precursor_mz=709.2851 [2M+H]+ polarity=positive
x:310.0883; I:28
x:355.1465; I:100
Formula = C20H19FN2O3
Precursor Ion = C40H39F2N4O6+
Smiles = Cc1c(C(=O)Nc2cc(C(=O)N(C)C)ccc2F)oc2c(C)cccc12
Instrument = Bruker timsTOF Pro 2
Collision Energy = 40 eV
Ccs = 250.6
